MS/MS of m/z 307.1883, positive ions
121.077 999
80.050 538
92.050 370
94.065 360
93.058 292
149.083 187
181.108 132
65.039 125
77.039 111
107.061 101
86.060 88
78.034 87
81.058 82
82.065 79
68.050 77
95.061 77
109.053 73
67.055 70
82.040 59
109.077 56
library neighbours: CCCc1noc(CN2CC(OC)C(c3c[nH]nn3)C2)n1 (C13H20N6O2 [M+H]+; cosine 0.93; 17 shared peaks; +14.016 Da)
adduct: [M+H]+
formula: C14H22N6O2
rdbe: 7
groups: methoxy; tertiary amine; pyrrolidine
smiles: COC1CN(Cc2nc(CC(C)C)no2)CC1c1c[nH]nn1
instrument: Bruker timsTOF Pro 2
collision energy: 60 eV
ccs: 176.2
